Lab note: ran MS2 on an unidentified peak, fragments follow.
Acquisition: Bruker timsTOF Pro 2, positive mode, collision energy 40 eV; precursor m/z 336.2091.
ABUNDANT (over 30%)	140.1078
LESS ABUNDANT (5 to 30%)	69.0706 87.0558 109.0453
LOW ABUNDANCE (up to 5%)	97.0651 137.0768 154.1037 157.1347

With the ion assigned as [M+H]+, the free molecule has mass 336.2091 - 1.0073 = 335.2018.
Elemental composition C18H26FN3O2 (+2.7 ppm, RDBE 7), picked from 21 formulas within 10 ppm.
Formulas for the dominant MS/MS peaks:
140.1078 C8H14NO+, loss of C10H13FN2O
137.0768 C9H10F+, loss of C9H17N3O2
109.0453 C7H6F+, loss of C11H21N3O2; fluorobenzyl
87.0558 C3H7N2O+, loss of C15H20FNO
69.0706 C5H9+, loss of C13H18FN3O2
Pretty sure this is CC(Cc1ccccc1F)NC(=O)NCCNC(=O)C1CCCC1 - formula checks out as C18H26FN3O2.
